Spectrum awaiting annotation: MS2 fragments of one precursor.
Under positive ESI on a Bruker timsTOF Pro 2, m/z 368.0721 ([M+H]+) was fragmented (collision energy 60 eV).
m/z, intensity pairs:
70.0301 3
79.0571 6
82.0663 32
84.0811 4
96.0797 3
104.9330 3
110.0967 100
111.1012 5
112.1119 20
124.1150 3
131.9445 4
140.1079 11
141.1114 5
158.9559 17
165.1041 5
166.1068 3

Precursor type [M+H]+; M(neutral) = 368.0721 - 1.0073 = 367.0648 Da.
Allowing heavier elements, C14H18BrN5O2 fits at +1.2 ppm (RDBE 8).
Fragment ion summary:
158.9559 C4H4BrN2+, loss of C10H15N3O2
140.1079 C8H14NO+, loss of C6H5BrN4O
112.1119 C7H14N+, loss of C7H5BrN4O2
110.0967 C7H12N+, loss of C7H7BrN4O2
84.0811 C5H10N+, loss of C9H9BrN4O2; tetrahydropyridinium (piperidine type)
82.0663 C5H8N+, loss of C9H11BrN4O2
70.0301 C3H4NO+, loss of C11H15BrN4O
Candidate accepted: Brc1cnn(Cc2nc(C3CN4CCCCC4CO3)no2)c1, C14H18BrN5O2.
Stereochemical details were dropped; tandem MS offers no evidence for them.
